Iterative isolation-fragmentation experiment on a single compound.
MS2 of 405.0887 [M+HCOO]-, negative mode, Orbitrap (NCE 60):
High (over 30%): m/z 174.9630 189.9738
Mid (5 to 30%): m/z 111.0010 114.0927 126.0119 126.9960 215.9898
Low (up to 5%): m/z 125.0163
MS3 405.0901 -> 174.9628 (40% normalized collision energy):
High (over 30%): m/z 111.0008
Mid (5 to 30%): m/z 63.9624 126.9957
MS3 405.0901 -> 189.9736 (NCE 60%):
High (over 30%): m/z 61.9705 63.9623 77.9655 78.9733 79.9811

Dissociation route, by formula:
C16H22ClN2O6S- -(C10H18N2O4)-> C6H4ClO2S-
C16H22ClN2O6S- -(C10H17NO4)-> C6H5ClNO2S-
1. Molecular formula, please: C15H21ClN2O4S
2. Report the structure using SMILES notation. CC(NS(=O)(=O)c1ccc(Cl)cc1)C(=O)NCC1(O)CCCC1
